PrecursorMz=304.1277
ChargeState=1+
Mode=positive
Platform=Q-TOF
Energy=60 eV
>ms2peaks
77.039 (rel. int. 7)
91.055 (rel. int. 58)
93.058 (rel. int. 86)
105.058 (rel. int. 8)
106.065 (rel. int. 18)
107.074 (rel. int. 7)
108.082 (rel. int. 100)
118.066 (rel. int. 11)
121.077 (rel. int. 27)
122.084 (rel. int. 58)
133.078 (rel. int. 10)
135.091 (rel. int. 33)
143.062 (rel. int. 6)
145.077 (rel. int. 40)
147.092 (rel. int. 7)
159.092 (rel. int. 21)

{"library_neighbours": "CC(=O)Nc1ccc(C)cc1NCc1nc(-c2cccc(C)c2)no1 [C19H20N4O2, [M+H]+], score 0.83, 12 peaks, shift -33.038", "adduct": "[M+H]+", "formula": "C13H16F3N3O2", "fragments": "135.091 C8H11N2+, 122.084 C7H10N2+, 106.065 C7H8N+", "diagnostic_ions": "77.039 = phenyl", "smiles": "CC(=O)Nc1ccc(C)cc1NCC(=O)NCC(F)(F)F"}
